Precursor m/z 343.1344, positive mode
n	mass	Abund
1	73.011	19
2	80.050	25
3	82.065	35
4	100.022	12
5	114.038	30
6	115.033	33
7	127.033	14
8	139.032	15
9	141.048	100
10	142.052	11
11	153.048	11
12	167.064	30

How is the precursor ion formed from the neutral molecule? [M+H]+
Candidate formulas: C16H18N6OS (+2.5 ppm), C21H15FN4 (-2.8 ppm), C13H16F2N6O3 (+5.6 ppm); 72 CHNOPSFCl formulas within 10 ppm
Chemical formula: C16H18N6OS
Write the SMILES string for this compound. Cc1csc(N2CCN(Cc3nc(-c4ccccn4)no3)CC2)n1
Instrument: Bruker timsTOF Pro 2
Which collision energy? 60 eV
CCS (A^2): 170.8
